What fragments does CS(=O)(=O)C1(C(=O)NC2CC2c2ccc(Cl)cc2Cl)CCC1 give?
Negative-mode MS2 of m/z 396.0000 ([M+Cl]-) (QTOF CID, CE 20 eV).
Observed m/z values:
78.984 (34), 133.032 (107, C5H9O2S-), 225.981 (150, C10H6Cl2NO-), 360.023 (999, C15H16Cl2NO3S-), 361.031 (76, C15H17Cl2NO3S-)
